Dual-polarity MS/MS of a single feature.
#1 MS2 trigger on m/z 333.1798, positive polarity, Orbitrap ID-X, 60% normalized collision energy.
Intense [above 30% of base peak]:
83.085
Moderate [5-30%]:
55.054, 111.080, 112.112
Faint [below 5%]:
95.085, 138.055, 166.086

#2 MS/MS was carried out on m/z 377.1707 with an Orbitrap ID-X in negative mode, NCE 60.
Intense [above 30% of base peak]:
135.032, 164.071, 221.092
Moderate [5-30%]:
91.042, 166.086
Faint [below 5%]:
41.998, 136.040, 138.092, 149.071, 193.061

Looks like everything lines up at 332.1725 from 333.1798 as [M+H]+; 332.1725 from 377.1707 as [M+HCOO]- neutral.
Question: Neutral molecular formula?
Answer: C18H24N2O4
Question: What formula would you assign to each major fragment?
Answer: from the [M+HCOO]- precursor, 221.092 C11H13N2O3-, 166.086 C9H12NO2-, 164.071 C9H10NO2-, 135.032 C7H5NO2-, 91.042 C6H5N-
Question: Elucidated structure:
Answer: CCOC(=O)c1cccc(NC(=O)CNC(=O)C2CCCCC2)c1
